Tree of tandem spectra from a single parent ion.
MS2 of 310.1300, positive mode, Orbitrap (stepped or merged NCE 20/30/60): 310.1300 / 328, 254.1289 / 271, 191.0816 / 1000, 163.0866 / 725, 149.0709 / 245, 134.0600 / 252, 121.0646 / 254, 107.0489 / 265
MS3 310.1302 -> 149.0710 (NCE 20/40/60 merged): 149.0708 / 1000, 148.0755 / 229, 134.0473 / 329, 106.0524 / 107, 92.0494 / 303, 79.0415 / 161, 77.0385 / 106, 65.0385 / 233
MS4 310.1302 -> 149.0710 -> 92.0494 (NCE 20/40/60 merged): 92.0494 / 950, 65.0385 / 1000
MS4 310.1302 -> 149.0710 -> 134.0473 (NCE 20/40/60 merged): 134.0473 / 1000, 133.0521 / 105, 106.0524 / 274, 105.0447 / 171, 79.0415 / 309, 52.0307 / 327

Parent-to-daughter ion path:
C16H16N5O2+ -(C8H7N3O)-> C8H9N2O+ -(C2H3NO)-> C6H6N+
C16H16N5O2+ -(C8H7N3O)-> C8H9N2O+ -(CH3)-> C7H6N2O+
Ion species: [M+H]+. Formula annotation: C16H15N5O2. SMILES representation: COc1ccccc1C=NNC(=O)Cn1nc2ccccc2n1.
